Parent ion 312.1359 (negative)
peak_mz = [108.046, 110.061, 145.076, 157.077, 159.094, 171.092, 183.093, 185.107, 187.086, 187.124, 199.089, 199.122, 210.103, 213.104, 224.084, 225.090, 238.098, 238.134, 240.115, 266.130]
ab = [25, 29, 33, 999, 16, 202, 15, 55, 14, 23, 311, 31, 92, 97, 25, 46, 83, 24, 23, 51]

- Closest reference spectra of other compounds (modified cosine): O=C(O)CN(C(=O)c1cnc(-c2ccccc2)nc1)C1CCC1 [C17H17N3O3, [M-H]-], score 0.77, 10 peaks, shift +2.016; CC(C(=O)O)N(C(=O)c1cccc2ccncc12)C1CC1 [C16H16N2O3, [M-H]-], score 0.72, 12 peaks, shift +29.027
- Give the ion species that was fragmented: [M-H]-
- Which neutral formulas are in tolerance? C17H19N3O3 (+1.7 ppm), C13H23F3NO2P (+4.2 ppm), C9H24ClN7OS (-6.3 ppm); 35 CHNOPSFCl formulas within 10 ppm
- Molecular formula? C17H19N3O3
- Report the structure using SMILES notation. Cc1nc2ccc(C(=O)N(C3CC3)C(C)C(=O)O)cc2nc1C
- Instrument: Bruker timsTOF Pro 2
- Energy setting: 40 eV
- Collision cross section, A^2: 183.9
